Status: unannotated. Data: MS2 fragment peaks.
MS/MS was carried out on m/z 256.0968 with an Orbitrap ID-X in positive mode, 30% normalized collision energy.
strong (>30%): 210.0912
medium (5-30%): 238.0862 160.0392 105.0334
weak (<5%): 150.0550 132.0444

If [M+H]+ is correct, the neutral compound is 256.0968 - 1.0073 = 255.0895 Da.
Neutral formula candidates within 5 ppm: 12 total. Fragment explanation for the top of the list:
C15H13NO3 -0.1 ppm, 100%
C6H15FN5O3P -0.5 ppm, 100%
C7H15ClFN5O2 -1.2 ppm, 92%
C9H14N5O2P +4.0 ppm, 16%
C12H14FNO4 -4.6 ppm, 10%
Tied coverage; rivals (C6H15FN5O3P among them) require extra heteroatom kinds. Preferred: C15H13NO3, -0.1 ppm, RDBE 10.
Fragment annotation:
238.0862 C15H12NO2+, loss of water (H2O)
210.0912 C14H12NO+, loss of formic acid (or H2O + CO) (CH2O2)
160.0392 C9H6NO2+, loss of C6H8O
105.0334 C7H5O+, loss of C8H9NO2; benzoyl
Identified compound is Amfenac; C15H13NO3; Nc1c(CC(=O)O)cccc1C(=O)c1ccccc1
What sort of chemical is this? Benzene and substituted derivatives / Benzophenones
